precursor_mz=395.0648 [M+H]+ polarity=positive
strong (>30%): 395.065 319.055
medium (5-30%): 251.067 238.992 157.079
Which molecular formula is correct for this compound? C18H19ClN2O2S2
Which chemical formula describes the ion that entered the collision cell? C18H20ClN2O2S2+
Main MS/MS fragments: 319.055 C17H16ClO2S+, 251.067 C12H15N2S2+, 238.992 C11H8ClO2S+
SMILES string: CC1(C)CC2(CC(c3cccs3)c3cc(Cl)c(O)cc3O2)NC(=S)N1
Which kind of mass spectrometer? Orbitrap ID-X
Collision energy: NCE 20%
